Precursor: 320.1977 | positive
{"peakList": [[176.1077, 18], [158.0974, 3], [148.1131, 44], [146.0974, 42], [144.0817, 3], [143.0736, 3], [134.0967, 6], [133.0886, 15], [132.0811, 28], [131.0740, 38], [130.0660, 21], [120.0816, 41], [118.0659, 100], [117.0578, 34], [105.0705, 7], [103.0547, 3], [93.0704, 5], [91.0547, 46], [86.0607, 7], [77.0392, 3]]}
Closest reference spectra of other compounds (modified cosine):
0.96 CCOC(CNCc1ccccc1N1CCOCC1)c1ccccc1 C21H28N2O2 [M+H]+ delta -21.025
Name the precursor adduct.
[M+H]+
Monoisotopic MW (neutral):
319.1896
Formula:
C17H25N3O3
Main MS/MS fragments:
148.1131 C10H14N+; 146.0974 C10H12N+; 120.0816 C8H10N+; 118.0659 C8H8N+; 91.0547 C7H7+
Which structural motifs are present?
amide, alcohol, secondary amine, aniline nitrogen, benzene ring, morpholine, pyrrolidine
Candidate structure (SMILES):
CN(Cc1ccccc1N1CCOCC1)C(=O)C1CC(O)CN1
Instrument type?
Bruker timsTOF Pro 2
Energy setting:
60 eV
CCS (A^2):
169.9
